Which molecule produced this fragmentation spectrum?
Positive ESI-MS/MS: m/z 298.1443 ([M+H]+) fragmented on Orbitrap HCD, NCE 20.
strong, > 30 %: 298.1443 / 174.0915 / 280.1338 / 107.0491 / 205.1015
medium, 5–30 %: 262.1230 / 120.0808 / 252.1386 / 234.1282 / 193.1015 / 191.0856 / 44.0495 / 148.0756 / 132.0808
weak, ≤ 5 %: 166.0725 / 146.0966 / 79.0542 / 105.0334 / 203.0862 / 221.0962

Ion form [M+H]+; neutral M computed as 298.1443 - 1.0073 = 297.1370.
Neutral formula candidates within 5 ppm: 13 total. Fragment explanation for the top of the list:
C11H19N7OS -0.5 ppm, 71%
C10H21ClFN5O2 +0.8 ppm, 52%
C9H21FN5O3P +1.4 ppm, 79%
C18H19NO3 +1.8 ppm, 93%
C13H20ClN5O +4.7 ppm, 51%
Fragment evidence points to C18H19NO3; deviation +1.8 ppm, 10 rings plus double bonds.
Which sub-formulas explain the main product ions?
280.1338 C18H18NO2+, loss of water (H2O)
262.1230 C18H16NO+, loss of two waters (H4O2)
252.1386 C17H18NO+, loss of CH2O2
205.1015 C16H13+, loss of C2H7NO3
174.0915 C11H12NO+, loss of C7H8O2
120.0808 C8H10N+, loss of C10H10O3
107.0491 C7H7O+, loss of C11H13NO2
What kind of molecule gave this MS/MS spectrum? Organoheterocyclic compounds > Pyrrolidines
The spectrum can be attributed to L-Clausenamide, C18H19NO3, CN1C(=O)C(O)C(c2ccccc2)C1C(O)c1ccccc1.
